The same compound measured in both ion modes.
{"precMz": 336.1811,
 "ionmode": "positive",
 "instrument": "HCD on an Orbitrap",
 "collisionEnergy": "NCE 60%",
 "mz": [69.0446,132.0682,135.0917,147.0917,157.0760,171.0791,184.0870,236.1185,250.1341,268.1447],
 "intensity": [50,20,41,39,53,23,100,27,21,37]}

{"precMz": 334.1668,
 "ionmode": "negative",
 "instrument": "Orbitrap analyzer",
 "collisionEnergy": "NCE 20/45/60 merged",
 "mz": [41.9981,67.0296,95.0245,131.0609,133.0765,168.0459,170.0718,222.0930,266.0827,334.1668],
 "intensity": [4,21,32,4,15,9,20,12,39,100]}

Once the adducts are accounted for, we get 335.1738 from 336.1811 as [M+H]+; 335.1741 from 334.1668 as [M-H]-.
Q: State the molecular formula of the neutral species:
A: C19H21N5O
Q: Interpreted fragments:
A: from the [M+H]+ precursor, 184.0870 C11H10N3+, 157.0760 C10H9N2+, 147.0917 C9H11N2+, 135.0917 C8H11N2+, 69.0446 C3H5N2+
Q: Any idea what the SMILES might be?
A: OC(c1ncc[nH]1)C1CCN(c2cnc(-c3ccccc3)cn2)CC1
